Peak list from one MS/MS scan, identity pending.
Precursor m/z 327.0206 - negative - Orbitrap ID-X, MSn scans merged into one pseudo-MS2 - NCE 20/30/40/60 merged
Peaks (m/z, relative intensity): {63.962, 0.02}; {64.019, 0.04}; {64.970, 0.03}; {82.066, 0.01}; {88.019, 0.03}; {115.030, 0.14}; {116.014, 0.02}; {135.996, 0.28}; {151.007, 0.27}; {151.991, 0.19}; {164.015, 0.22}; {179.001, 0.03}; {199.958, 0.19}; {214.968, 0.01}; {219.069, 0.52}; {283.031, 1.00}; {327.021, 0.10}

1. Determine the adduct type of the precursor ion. [M-H]-
2. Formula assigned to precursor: C13H12ClN2O4S-
3. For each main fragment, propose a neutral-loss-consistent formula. 283.031 C12H12ClN2O2S-; 199.958 C7H3ClNO2S-; 135.996 C7H3ClN-; 64.019 C4H2N-
4. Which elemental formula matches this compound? C13H13ClN2O4S
5. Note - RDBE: 8
6. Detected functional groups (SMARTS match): carboxylic acid; nitrile; sulfonamide; benzene ring; pyrrolidine; aryl chloride
7. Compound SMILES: O=S(=O)(c1ccc(C#N)c(Cl)c1)N1CC(C)C(C(=O)O)C1
